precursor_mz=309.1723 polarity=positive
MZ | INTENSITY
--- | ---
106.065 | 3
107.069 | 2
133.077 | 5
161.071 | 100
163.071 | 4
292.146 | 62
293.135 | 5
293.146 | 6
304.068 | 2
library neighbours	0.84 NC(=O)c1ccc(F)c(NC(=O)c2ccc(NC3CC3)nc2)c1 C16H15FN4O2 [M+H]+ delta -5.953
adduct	[M+H]+
neutral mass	308.1637
formula	C18H20N4O
precursor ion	C18H21N4O+
fragments	292.146 C18H18N3O+, 161.071 C9H9N2O+, 133.077 C8H9N2+
neutral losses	H3N (ammonia) to 292.146
smiles	C1CC1c1nc(C)ncc1C(=O)NC1Cc2ccccc2C1N
instrument	Bruker timsTOF Pro 2
collision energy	20 eV
ccs	181.3
